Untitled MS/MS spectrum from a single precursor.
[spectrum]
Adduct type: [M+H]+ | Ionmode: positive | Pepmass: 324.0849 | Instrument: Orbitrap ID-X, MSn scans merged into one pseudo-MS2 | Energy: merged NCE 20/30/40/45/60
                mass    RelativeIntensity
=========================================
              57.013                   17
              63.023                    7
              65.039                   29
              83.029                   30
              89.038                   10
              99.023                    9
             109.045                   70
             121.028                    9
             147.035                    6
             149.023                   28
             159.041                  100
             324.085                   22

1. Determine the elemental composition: C16H12F3NO3
2. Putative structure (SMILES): O=C(NCc1cccc(C(F)(F)F)c1)c1ccc2c(c1)OCO2
3. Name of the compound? N-[3-(trifluoromethyl)benzyl]-1,3-benzodioxole-5-carboxamide
